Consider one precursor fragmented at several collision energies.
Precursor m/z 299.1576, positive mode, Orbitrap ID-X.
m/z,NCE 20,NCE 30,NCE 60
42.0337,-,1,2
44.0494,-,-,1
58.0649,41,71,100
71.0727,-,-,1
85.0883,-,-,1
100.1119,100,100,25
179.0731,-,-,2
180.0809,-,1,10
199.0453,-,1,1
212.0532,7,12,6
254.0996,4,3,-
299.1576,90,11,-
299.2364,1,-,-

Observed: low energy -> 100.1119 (C6H14N+) base peak; high energy -> 58.0649 (C3H8N+) base peak.
Question: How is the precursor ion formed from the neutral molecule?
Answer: [M+H]+
Question: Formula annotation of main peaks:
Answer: 212.0532 C13H10NS+; 180.0809 C13H10N+; 100.1119 C6H14N+; 58.0649 C3H8N+
Question: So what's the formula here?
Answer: C18H22N2S
Question: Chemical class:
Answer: Phenothiazines
Question: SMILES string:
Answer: c1cccc2c1N(CC(C)CN(C)C)c1ccccc1S2
Question: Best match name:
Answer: trimeprazine
